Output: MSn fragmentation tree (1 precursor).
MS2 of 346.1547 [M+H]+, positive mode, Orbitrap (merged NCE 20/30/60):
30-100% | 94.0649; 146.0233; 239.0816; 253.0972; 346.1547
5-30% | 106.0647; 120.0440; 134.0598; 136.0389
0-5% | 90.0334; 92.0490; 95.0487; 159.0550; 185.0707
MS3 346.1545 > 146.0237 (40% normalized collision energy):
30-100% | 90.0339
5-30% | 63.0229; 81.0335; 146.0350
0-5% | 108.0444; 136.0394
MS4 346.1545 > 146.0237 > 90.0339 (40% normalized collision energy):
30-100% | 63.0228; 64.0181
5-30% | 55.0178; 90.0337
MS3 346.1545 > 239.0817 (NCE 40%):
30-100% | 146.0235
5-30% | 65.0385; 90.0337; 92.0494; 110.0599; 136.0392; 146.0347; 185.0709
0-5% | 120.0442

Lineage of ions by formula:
C21H20N3O2+ -(C13H16N2)-> C8H4NO2+ -(C2O2)-> C6H4N+
C21H20N3O2+ -(C7H9N)-> C14H11N2O2+
- Determine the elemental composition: C21H19N3O2
- Structure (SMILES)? CN(C(=O)c1cccc(NC(=O)Nc2ccccc2)c1)c1ccccc1
